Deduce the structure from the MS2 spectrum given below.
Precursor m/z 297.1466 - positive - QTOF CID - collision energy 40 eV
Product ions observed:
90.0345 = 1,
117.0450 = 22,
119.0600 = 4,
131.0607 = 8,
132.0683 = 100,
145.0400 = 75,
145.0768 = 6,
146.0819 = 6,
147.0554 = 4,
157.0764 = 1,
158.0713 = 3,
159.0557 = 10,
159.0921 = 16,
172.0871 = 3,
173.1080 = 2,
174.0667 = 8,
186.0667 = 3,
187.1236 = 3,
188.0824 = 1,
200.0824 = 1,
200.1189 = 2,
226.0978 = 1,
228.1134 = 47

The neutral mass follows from [M+H]+ as 297.1466 - 1.0073 = 296.1393 Da.
My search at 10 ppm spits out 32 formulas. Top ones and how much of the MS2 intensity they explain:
C12H17FN6O2 -1.3 ppm, 97%
C7H18ClFN10 +1.6 ppm, 90%
C15H16N6O +2.6 ppm, 98%
Candidate C15H16N6O preferred (+2.6 ppm, RDBE 11); candidates such as C12H17FN6O2 achieve the same coverage only with more heteroatom kinds.
Assign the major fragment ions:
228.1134 C13H14N3O+, loss of C2H3N3
174.0667 C9H8N3O+, loss of C6H9N3
159.0557 C9H7N2O+, loss of C6H10N4
147.0554 C8H7N2O+, loss of C7H10N4
145.0400 C8H5N2O+, loss of C7H12N4
119.0600 C7H7N2+, loss of C8H10N4O
117.0450 C7H5N2+, loss of C8H12N4O
Fragment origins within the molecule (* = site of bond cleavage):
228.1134 *CC1CCCN1C(=O)c1ccc2nccn2c1
174.0667 *CN(*)C(=O)c1ccc2nccn2c1
147.0554 *C(=O)c1ccc2nccn2c1
145.0400 *C(=O)c1ccc2nccn2c1
Final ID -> O=C(c1ccc2nccn2c1)N1CCCC1Cn1ccnn1 | C15H16N6O
